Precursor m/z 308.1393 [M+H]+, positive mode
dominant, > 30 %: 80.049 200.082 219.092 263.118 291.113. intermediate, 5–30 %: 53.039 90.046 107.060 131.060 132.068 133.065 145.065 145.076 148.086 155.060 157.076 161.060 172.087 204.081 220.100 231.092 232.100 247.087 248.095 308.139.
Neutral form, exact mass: 307.1321
Formula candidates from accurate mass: C18H17N3O2 (-0.2 ppm), C10H18F5N3O2 (+0.3 ppm), C12H22ClF4NO (-1.9 ppm), C7H20ClF2N7O2 (-4.8 ppm); 17 CHNOPSFCl formulas within 5 ppm
Empirical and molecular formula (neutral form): C18H17N3O2
Q: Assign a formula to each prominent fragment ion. 291.113 C18H15N2O2+; 263.118 C17H15N2O+; 219.092 C15H11N2+; 200.082 C11H10N3O+; 107.060 C6H7N2+
Detected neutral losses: H3N (ammonia) to 291.113; CH3NO (formamide (or NH3 + CO)) to 263.118
Molecular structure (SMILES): COc1ccc(C2Nc3ccccc3NC3=C2C(=O)NC3)cc1
MS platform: Orbitrap ID-X, MSn scans merged into one pseudo-MS2
Which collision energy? NCE 20/30/40/60 merged
